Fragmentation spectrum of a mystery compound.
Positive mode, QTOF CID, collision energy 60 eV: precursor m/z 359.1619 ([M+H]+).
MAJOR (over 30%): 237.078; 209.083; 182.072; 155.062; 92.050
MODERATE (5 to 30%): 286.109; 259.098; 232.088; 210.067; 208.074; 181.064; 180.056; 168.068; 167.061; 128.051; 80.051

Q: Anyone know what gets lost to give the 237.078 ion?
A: C7H10N2
Q: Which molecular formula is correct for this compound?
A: C20H18N6O
Q: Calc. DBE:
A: 15
Q: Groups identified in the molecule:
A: amide; pyridine; pyrazole
Q: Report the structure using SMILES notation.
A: CN(C)C(=O)c1cc(-c2cccnc2)nc2c1cnn2Cc1cccnc1
